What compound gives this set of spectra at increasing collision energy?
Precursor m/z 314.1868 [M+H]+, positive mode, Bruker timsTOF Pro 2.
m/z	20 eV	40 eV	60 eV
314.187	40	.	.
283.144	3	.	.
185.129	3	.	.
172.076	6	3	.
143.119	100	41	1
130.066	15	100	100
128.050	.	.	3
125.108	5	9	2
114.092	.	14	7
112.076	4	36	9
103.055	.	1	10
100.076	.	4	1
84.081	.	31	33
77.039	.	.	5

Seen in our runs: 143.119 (C7H15N2O+) tops the low-energy scan, 130.066 (C9H8N+) tops the high-energy scan.
Composition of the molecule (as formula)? C18H23N3O2
What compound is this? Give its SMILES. CNC(=O)C1CCCN(C(=O)CCc2c[nH]c3ccccc23)C1
